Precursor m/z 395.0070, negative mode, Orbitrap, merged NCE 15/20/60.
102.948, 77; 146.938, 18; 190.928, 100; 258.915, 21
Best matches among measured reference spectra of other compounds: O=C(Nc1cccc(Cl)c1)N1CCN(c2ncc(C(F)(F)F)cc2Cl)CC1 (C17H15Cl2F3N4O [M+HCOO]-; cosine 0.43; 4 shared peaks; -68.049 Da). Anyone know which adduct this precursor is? [M-H]-. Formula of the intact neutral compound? C12H19Cl3O8. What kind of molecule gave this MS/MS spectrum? Carbohydrates and carbohydrate conjugates. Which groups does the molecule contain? alcohol. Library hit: Trichlorogalactosucrose. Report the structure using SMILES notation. C(O)C1OC(OC2(CCl)OC(CCl)C(O)C2O)C(O)C(O)C1Cl.
